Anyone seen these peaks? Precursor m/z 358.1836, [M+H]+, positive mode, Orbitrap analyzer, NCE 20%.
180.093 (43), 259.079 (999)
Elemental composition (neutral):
C21H27NO2S
Peak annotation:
259.079 C15H15O2S+, 180.093 C14H12+
Which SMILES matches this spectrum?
Cc1ccc(C(NC2CCCCC2)c2cccc(S(C)(=O)=O)c2)cc1
